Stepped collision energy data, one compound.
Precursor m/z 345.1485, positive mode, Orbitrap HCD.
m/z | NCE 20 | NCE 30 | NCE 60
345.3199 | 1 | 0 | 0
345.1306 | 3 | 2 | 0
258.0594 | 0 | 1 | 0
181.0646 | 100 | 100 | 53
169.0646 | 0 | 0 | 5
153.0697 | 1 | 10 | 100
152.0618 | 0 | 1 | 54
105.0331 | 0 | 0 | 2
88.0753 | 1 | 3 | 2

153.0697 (C12H9+) becomes the base peak at high energy, while 181.0646 (C13H9O+) holds that role at low energy.
Which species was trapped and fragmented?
[M+H]+
Give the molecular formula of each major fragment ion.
181.0646 C13H9O+; 153.0697 C12H9+; 152.0618 C12H8+
Which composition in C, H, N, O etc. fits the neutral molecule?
C23H20O3
Connectivity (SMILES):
CCc1ccc(C(=O)COC(=O)c2ccccc2-c2ccccc2)cc1
